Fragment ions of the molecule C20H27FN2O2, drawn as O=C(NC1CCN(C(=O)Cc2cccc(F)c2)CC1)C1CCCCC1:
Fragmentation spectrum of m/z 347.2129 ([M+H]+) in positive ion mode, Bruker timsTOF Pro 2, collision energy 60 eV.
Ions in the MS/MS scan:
**above 30% of base peak** 109.045
**5-30%** 84.082, 83.086, 83.030
